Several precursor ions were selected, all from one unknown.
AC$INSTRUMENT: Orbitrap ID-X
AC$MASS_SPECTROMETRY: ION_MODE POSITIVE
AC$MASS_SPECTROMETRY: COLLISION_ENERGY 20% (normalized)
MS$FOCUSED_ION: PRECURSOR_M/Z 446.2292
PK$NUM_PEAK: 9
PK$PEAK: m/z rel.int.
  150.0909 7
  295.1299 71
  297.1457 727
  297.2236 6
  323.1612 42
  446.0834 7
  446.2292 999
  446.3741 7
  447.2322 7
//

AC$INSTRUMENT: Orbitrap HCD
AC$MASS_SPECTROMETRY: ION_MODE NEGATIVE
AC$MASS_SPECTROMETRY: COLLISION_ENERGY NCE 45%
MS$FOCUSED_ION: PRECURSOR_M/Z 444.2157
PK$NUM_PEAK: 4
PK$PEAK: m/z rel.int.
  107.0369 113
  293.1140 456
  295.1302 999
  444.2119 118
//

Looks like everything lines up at 445.2219 from 446.2292 as [M+H]+, 445.2230 from 444.2157 as [M-H]- neutral.
Q: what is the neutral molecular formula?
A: C24H27N7O2
Q: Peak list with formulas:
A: from the [M+H]+ precursor, 323.1612 C17H19N6O+, 297.1457 C15H17N6O+, 295.1299 C15H15N6O+
Q: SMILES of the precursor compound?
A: COc1cccc(Nc2nc(N3CCN(c4ccccc4OC)CC3)nc3c2cnn3C)c1
